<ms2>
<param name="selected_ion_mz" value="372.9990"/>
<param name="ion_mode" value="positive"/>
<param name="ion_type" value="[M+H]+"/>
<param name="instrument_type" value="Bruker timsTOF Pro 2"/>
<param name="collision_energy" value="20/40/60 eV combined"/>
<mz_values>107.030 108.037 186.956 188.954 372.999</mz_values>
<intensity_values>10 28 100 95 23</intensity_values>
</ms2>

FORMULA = C17H10BrFN2O2
GROUPS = benzene ring; furan; pyrimidine; aryl fluoride; aryl bromide
SMILES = O=c1c2oc3ccccc3c2ncn1Cc1ccc(Br)cc1F
